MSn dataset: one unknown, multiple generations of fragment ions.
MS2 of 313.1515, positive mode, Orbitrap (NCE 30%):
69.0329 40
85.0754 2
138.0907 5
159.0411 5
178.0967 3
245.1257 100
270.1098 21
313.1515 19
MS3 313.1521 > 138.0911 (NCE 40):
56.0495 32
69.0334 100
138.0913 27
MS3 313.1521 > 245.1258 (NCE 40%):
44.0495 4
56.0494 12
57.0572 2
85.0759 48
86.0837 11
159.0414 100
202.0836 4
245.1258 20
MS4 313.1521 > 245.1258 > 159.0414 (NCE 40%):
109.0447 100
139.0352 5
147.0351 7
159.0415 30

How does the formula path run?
C16H20F3N2O+ -(C8H8F3N)-> C8H12NO+
C16H20F3N2O+ -(C4H4O)-> C12H16F3N2+ -(C4H10N2)-> C8H6F3+
Question: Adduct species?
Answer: [M+H]+
Question: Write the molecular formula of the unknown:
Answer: C16H19F3N2O
Question: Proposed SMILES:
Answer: O=C(C1CC1)N1CCN(Cc2ccc(C(F)(F)F)cc2)CC1
